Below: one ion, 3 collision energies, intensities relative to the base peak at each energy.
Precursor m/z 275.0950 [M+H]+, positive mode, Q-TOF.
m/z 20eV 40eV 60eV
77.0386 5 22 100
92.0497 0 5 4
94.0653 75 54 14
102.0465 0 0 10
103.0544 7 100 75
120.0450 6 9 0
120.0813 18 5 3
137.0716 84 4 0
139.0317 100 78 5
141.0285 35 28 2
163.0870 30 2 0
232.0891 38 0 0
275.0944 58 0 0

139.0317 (C8H8Cl+) is most intense at low collision energy but is overtaken by 77.0386 (C6H5+) at high collision energy.
1. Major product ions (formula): 232.0891 C14H15ClN+, 163.0870 C9H11N2O+, 139.0317 C8H8Cl+, 137.0716 C7H9N2O+, 120.0813 C8H10N+, 103.0544 C8H7+, 102.0465 C8H6+, 94.0653 C6H8N+
2. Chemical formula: C15H15ClN2O
3. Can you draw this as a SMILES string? CC(Nc1cccc(C(N)=O)c1)c1ccccc1Cl
